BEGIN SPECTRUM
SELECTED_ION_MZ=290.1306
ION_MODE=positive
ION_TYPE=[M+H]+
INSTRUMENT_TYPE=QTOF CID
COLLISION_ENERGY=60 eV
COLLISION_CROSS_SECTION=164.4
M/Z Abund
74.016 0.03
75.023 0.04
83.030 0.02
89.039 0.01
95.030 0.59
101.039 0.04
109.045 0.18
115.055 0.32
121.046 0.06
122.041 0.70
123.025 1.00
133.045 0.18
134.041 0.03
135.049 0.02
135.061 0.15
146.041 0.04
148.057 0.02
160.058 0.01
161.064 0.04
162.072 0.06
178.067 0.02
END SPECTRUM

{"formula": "C15H16FN3O2", "smiles": "C=CCNC(=O)NCCc1coc(-c2ccc(F)cc2)n1"}
